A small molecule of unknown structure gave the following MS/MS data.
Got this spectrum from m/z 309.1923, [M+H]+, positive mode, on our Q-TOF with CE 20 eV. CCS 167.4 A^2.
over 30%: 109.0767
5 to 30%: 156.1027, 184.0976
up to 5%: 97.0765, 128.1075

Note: [M+H]+ assumed; M = 309.1923 - 1.0073 = 308.1850 Da.
Mass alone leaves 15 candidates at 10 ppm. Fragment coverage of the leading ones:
C15H24N4O3 +0.6 ppm, 100%
C13H26F2N4S +1.3 ppm, 95%
C12H25FN4O4 -3.1 ppm, 100%
C9H25N8O2P +3.9 ppm, 100%
C13H21FN8 -7.5 ppm, 95%
Coverage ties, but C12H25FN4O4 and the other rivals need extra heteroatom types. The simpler C15H24N4O3 is right (+0.6 ppm; RDBE 6).
Fragment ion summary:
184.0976 C9H14NO3+, loss of C6H11N3
156.1027 C8H14NO2+, loss of C7H11N3O
128.1075 C7H14NO+, loss of C8H11N3O2
109.0767 C6H9N2+, loss of C9H16N2O3
Q: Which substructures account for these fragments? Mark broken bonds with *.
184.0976 *C(=O)CN1CCCCC(OC)C1=O
156.1027 *CN1CCCCC(OC)C1=O
109.0767 *Cc1cnn(C)c1C
Solution: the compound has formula C15H24N4O3 and SMILES C1CCCN(CC(=O)NCc2cnn(C)c2C)C(=O)C1OC.
